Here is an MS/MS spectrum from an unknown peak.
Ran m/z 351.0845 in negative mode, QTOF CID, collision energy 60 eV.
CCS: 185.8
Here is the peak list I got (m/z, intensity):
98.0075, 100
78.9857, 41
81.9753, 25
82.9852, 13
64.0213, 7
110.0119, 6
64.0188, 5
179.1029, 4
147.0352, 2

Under [M-H]-, neutral M equals 351.0845 + 1.0073 = 352.0918 Da.
Mass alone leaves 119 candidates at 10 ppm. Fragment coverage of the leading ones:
C14H20ClF2N2O2P -0.3 ppm, 100%
C16H20N2O3S2 +0.7 ppm, 98%
C13H21FN2O4S2 -2.6 ppm, 99%
C11H15F3N6O2S -3.3 ppm, 100%
Tied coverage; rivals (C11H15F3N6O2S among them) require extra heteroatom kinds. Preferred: C16H20N2O3S2, +0.7 ppm, RDBE 8.
Formulas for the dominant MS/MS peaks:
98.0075 C4H4NS-, loss of C12H15NO3S
81.9753 C3NS-, loss of C13H19NO3S
78.9857 CH3O2S-, loss of C15H16N2OS
64.0188 C4H2N-, loss of C12H17NO3S2
With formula C16H20N2O3S2, the structure that explains the spectrum is Cc1cnc(C(C)(C)NC(=O)c2cccc(CS(C)(=O)=O)c2)s1.
